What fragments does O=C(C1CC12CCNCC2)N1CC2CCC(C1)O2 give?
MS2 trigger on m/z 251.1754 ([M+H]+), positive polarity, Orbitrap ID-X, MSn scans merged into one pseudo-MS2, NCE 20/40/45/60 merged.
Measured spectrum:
251.175; 100 (C14H23N2O2+) / 222.149; 16 (C13H20NO2+) / 140.070; 16 (C7H10NO2+) / 138.091; 12 (C8H12NO+) / 114.091; 19 (C6H12NO+) / 110.096; 5 (C7H12N+) / 109.065; 14 (C7H9O+) / 96.081; 6 (C6H10N+) / 93.070; 3 (C7H9+) / 82.029; 9 (C4H4NO+) / 81.070; 21 (C6H9+) / 79.054; 7 (C6H7+) / 68.049; 2 (C4H6N+) / 54.034; 5 (C3H4N+) / 43.018; 3 (C2H3O+) / 42.034; 2 (C2H4N+)
